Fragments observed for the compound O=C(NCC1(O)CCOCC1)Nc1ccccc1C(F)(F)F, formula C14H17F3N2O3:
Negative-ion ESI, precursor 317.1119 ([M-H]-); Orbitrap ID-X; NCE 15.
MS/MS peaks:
41.9980 4
112.9849 7
156.0657 100
160.0371 13
317.1103 11
